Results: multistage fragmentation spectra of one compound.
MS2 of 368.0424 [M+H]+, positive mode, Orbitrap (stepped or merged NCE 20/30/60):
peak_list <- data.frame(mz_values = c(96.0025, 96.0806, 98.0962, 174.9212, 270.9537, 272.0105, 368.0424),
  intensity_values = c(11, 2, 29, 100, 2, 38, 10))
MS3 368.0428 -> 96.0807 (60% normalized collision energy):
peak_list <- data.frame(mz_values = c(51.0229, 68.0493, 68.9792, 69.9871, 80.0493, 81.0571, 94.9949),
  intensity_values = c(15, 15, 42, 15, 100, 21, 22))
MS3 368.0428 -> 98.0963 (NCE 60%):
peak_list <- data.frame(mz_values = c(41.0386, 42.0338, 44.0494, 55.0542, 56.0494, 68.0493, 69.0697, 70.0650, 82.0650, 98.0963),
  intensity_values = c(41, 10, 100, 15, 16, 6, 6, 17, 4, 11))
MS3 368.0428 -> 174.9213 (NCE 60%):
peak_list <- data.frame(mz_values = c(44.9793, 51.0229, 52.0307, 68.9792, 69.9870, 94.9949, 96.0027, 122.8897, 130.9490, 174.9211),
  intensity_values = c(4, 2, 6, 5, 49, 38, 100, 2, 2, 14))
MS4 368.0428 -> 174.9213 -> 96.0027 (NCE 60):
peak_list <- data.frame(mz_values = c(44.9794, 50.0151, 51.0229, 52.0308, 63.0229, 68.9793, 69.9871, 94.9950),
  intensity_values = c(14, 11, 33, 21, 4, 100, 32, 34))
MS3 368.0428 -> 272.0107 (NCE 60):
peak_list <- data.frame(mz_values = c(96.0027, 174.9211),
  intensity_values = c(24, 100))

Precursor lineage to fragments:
C15H19BrN3OS+ -(C9H9BrN2OS)-> C6H10N+
C15H19BrN3OS+ -(C9H7BrN2OS)-> C6H12N+
C15H19BrN3OS+ -(C10H15N3O)-> C5H4BrS+ -(Br)-> C5H4S+
C15H19BrN3OS+ -(C4H4N2O)-> C11H15BrNS+
- Proposed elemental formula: C15H18BrN3OS
- SMILES: Brc1ccc(CN2CCCC(COc3ncccn3)C2)s1
